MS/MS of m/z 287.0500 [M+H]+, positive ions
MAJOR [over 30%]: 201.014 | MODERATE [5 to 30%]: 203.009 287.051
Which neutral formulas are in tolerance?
C11H11FN2O4S (+1.3 ppm), C6H12ClFN6O2S (+4.3 ppm), C8H10ClF3N4O2 (-6.0 ppm); 55 CHNOPSFCl formulas within 10 ppm
Anyone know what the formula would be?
C11H11FN2O4S
Write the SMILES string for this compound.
CC(CC(=O)O)NS(=O)(=O)c1cccc(F)c1C#N
Proper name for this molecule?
(3R)-3-(2-cyano-3-fluorobenzenesulfonamido)butanoic acid
Instrument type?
Bruker timsTOF Pro 2
CE:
20 eV
CCS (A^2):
153.1
